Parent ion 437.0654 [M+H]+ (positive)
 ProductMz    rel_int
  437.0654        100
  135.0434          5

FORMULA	C19H20N2O4S3
FRAGMENTS	135.0434 C8H7O2+
DIAGNOSTIC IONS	135.0434 = methylenedioxybenzyl or methoxybenzoyl
RDBE	11
SMILES	CC(C)(C)c1csc(-c2csc(S(=O)(=O)NCc3ccc4c(c3)OCO4)c2)n1
NAME	N-[(2H-1,3-BENZODIOXOL-5-YL)METHYL]-4-(4-TERT-BUTYL-1,3-THIAZOL-2-YL)THIOPHENE-2-SULFONAMIDE
INSTRUMENT	Orbitrap ID-X
COLLISION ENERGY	NCE 20%
